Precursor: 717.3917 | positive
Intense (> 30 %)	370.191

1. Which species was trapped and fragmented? [2M+Na]+
2. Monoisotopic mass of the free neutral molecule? 347.2009
3. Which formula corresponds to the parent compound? C19H26FN3O2
4. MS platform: Bruker timsTOF Pro 2
5. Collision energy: 20/40/60 eV combined
6. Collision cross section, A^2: 256.6
